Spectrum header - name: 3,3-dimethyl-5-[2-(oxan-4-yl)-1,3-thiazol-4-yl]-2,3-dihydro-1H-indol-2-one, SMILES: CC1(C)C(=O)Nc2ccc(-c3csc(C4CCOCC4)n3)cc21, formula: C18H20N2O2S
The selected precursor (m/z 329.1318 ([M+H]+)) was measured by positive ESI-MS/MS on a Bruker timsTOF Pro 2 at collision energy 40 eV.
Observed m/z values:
329.1323 : 0.942 C18H21N2O2S+
314.1090 : 0.529 C17H18N2O2S+
313.1009 : 0.147 C17H17N2O2S+
311.1218 : 0.642 C18H19N2OS+
299.1218 : 0.374 C17H19N2OS+
296.0983 : 1.000 C17H16N2OS+
295.0906 : 0.407 C17H15N2OS+
285.1054 : 0.238 C16H17N2OS+
284.0983 : 0.407 C16H16N2OS+
271.0904 : 0.429 C15H15N2OS+
270.0828 : 0.164 C15H14N2OS+
267.0958 : 0.160 C16H15N2S+
245.0753 : 0.150 C13H13N2OS+
218.0639 : 0.473 C12H12NOS+
190.0691 : 0.157 C11H12NS+
